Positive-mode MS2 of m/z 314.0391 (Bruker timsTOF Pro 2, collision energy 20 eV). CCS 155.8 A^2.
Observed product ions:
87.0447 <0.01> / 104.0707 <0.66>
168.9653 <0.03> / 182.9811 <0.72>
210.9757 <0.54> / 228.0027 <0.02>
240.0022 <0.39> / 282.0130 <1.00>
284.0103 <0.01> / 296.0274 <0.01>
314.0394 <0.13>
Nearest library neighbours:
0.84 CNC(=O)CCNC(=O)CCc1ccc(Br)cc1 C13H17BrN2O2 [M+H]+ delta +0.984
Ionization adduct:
[M+H]+
Neutral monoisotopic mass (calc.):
313.0314
Q: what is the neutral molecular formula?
C13H16BrNO3
Proposed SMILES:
COC(=O)CCNC(=O)CCc1ccccc1Br
